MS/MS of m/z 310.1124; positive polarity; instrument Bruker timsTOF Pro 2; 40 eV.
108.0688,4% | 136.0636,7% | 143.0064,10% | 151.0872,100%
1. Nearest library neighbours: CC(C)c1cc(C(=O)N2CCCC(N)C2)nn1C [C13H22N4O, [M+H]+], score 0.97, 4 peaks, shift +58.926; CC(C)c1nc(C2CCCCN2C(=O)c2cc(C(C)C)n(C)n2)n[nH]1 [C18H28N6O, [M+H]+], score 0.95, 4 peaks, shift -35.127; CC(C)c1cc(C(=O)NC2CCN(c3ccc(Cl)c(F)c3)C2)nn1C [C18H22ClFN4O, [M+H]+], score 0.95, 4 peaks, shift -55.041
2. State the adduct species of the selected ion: [M+H]+
3. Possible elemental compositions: C10H14F3N5O3 (+0.8 ppm), C12H18ClF2N3O2 (-1.4 ppm), C15H17ClFN3O (+2.3 ppm), C15H20ClN3S (-4.9 ppm), C10H17F2N5O2S (-6.4 ppm); 40 CHNOPSFCl formulas within 10 ppm
4. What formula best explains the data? C15H17ClFN3O
5. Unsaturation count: 8
6. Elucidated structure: CC(C)c1cc(C(=O)NCc2c(F)cccc2Cl)nn1C
